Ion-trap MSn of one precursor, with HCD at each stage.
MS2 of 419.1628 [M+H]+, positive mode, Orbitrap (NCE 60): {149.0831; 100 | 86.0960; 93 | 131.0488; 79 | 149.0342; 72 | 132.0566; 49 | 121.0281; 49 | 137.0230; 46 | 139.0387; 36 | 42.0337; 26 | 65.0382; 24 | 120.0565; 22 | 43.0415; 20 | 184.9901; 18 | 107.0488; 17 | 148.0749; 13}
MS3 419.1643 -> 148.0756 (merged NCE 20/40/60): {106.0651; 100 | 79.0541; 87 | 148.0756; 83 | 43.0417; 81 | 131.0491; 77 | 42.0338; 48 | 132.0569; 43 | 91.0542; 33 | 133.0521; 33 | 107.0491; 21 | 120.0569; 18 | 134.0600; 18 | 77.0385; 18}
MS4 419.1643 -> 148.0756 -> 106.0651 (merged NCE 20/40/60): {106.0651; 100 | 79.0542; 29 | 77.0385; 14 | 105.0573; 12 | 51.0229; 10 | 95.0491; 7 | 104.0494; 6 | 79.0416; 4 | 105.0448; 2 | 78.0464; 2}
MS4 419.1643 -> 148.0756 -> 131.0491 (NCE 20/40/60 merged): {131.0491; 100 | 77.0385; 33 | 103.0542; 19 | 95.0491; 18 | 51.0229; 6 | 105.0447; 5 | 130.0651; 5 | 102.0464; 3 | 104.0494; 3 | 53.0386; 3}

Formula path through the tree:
C21H27N2O5S+ -(C12H17NO4S)-> C9H10NO+ -(C2H2O)-> C7H8N+
C21H27N2O5S+ -(C12H17NO4S)-> C9H10NO+ -(H3N)-> C9H7O+
{"formula": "C21H26N2O5S", "smiles": "c1(C(CNS(=O)(=O)c2ccc3c(c2)OCO3)N2CCCCC2)ccccc1OC"}
